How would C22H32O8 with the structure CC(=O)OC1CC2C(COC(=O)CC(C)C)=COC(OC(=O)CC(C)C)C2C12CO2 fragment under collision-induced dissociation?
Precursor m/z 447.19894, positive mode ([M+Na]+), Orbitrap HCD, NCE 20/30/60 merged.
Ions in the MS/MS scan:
strong (>30%): 57.06967 105.06957 133.06477 161.05971 261.07322 447.19931
medium (5-30%): 79.05386 85.06437 151.07582 285.11017 345.13071
